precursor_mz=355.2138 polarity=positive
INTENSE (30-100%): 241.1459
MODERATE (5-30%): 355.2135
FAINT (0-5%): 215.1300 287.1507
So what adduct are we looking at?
[M+H]+
Formula:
C20H26N4O2
Canonical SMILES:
CC(OC1CCCC1)C(=O)Nc1ccc(-c2nnc3n2CCCC3)cc1
Instrument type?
Bruker timsTOF Pro 2
Collision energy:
40 eV
CCS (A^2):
199.2
